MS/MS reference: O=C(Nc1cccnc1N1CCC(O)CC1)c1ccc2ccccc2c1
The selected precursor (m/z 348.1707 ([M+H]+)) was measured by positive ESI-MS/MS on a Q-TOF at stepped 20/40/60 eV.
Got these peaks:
- strong (30-100%): 122.072 [C6H8N3+] / 176.119 [C10H14N3+]
- medium (5-30%): 93.045 [C5H5N2+] / 127.055 [C10H7+] / 148.088 [C8H10N3+] / 155.050 [C11H7O+] / 348.171 [C21H22N3O2+]
- weak (0-5%): 95.060 [C5H7N2+] / 120.056 [C6H6N3+]
